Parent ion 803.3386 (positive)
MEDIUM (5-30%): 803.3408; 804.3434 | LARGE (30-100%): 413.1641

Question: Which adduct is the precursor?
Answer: [2M+Na]+
Question: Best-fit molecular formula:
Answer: C24H23FN2O2
Question: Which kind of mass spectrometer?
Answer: Bruker timsTOF Pro 2
Question: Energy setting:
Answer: 20 eV
Question: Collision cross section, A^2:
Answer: 270.6
